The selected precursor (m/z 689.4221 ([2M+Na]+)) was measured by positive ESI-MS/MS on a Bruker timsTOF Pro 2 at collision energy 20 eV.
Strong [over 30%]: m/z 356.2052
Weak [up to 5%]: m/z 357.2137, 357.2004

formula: C17H27N5O2
